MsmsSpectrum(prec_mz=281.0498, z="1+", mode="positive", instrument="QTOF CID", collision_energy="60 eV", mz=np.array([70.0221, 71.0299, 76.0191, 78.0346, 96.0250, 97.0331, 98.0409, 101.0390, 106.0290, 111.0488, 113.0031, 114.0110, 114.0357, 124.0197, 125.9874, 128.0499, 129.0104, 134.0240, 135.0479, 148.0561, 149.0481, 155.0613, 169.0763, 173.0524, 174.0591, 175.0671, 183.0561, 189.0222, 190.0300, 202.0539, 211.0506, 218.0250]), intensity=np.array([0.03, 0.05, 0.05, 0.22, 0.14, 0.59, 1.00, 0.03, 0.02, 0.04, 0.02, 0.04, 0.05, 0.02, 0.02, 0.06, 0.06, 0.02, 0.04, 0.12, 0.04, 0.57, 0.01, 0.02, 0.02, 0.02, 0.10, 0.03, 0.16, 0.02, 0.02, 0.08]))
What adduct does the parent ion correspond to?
[M+H]+
Calculated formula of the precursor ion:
C13H11ClFN2O2+
Key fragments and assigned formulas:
98.0409 C5H5FN+; 97.0331 C5H4FN+; 96.0250 C5H3FN+
m/z 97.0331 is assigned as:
C5H4FN+
What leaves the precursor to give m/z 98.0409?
C8H6ClNO2
Formula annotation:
C13H10ClFN2O2
What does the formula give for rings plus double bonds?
9
Give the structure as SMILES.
COc1cc(NC(=O)c2ccncc2F)ccc1Cl
